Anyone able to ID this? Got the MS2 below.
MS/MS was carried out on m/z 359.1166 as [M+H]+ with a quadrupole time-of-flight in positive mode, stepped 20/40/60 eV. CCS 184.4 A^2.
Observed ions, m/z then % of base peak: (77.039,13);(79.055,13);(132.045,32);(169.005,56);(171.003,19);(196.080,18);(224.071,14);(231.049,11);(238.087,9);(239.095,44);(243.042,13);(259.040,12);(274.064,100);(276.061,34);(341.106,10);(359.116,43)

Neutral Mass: 358.1084
Fragments: 341.106 C19H18ClN2O2+, 274.064 C15H13ClNO2+, 238.087 C15H12NO2+, 224.071 C14H10NO2+, 169.005 C8H6ClO2+, 132.045 C8H6NO+, 79.055 C6H7+, 77.039 C6H5+
Neutral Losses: H2O (water) to 341.106
Formula: C19H19ClN2O3
Smiles: COc1ccc(Cl)cc1C(=O)Nc1cccc(CN2CCCC2=O)c1
